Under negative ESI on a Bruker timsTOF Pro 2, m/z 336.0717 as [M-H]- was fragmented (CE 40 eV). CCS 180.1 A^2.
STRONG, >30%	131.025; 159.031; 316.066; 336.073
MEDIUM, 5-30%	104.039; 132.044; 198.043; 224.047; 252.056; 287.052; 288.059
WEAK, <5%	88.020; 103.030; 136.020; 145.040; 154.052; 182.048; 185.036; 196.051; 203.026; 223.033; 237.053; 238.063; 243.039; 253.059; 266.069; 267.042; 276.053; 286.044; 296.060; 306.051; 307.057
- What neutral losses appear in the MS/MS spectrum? FH (hydrogen fluoride) to 316.066
- Deduce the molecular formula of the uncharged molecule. C14H10F3N5O2
- Any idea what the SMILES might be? c1cc2[nH]nnc2cc1NC(=O)c1cccc(OCC(F)(F)F)n1
